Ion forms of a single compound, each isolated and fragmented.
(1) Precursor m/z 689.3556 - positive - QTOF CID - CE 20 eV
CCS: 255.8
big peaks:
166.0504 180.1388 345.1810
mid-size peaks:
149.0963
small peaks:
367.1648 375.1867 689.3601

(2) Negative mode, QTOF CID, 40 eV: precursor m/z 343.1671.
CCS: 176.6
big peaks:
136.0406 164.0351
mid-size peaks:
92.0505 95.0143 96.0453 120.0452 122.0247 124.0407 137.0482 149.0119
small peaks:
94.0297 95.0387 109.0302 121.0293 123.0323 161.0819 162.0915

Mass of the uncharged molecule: 344.1742 from 689.3556 as [2M+H]+, 344.1744 from 343.1671 as [M-H]-.
1. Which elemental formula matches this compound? C19H24N2O4
2. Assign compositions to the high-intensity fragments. from the [2M+H]+ precursor, 345.1810 C19H25N2O4+; 180.1388 C11H18NO+; 166.0504 C8H8NO3+; 149.0963 C10H13O+
3. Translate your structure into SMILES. COc1c(C)cc(CN(C)C(=O)Cn2c(C)cc(O)cc2=O)cc1C
